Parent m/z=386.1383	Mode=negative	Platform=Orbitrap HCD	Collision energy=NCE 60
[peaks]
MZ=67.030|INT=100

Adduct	[M+Cl]-
Formula	C19H21N5O2
Smiles	O=C(NC1CC(Cn2cccn2)CC1O)c1cccc(-c2ccn[nH]2)c1
